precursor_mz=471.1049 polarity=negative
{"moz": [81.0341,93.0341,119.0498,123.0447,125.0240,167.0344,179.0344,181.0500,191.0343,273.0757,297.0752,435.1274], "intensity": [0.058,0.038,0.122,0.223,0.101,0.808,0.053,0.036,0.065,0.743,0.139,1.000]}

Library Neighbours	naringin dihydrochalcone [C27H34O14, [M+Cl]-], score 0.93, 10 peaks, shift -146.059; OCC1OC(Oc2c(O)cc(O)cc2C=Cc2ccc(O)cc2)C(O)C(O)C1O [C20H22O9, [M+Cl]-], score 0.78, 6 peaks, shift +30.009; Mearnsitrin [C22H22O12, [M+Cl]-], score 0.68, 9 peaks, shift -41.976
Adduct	[M+Cl]-
Formula	C21H24O10
Fragments	435.1274 C21H23O10-; 191.0343 C10H7O4-; 179.0344 C9H7O4-; 167.0344 C8H7O4-; 125.0240 C6H5O3-; 123.0447 C7H7O2-; 119.0498 C8H7O-; 81.0341 C5H5O-
Neutral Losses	ClH (hydrogen chloride) to 435.1274
Np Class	Shikimates and Phenylpropanoids / Flavonoids
Name	Trilobatin
Smiles	O=C(CCc1ccc(O)cc1)c1c(O)cc(OC2OC(CO)C(O)C(O)C2O)cc1O
Reported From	Lithocarpus polystachyus, Lithocarpus litseifolius, Lithocarpus pachyphyllus and 2 more
Instrument	Orbitrap ID-X
Collision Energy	merged NCE 15/20/60
